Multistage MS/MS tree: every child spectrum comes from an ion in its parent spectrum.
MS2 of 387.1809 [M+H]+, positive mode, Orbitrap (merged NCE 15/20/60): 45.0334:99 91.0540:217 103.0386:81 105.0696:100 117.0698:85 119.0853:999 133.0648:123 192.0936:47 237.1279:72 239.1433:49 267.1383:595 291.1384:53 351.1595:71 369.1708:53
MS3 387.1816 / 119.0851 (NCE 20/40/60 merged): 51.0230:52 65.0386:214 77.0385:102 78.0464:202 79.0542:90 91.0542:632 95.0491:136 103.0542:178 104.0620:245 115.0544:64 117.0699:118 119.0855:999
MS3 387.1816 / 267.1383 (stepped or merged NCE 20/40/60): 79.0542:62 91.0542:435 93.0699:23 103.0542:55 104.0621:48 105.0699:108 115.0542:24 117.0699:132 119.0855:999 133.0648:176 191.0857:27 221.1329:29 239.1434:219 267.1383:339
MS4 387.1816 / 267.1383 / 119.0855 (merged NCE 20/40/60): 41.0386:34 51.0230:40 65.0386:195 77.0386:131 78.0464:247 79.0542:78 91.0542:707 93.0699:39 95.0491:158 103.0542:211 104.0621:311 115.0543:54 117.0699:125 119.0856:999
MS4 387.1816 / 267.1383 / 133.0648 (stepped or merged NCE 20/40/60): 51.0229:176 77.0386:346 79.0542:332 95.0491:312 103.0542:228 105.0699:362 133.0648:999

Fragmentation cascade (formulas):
C22H27O6+, minus C13H16O6 gives C9H11+
C22H27O6+, minus C4H8O4 gives C18H19O2+, minus C9H8O2 gives C9H11+
C22H27O6+, minus C4H8O4 gives C18H19O2+, minus C9H10O gives C9H9O+
Which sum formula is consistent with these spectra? C22H26O6
Class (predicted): Organoheterocyclic compounds > Isocoumarans
Structural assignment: CCc1ccc(Cc2ccc3c(c2)C2(OC3)OC(CO)C(O)C(O)C2O)cc1
Identify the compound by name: Tofogliflozin
